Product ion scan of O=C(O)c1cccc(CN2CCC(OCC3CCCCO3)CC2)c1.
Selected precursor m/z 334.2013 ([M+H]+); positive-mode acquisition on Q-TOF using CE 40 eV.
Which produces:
82.0659:7[C5H8N+] 84.0816:3[C5H10N+] 135.0446:100[C8H7O2+] 218.1180:15[C13H16NO2+] 334.2016:7[C19H28NO4+]
CCS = 187.8
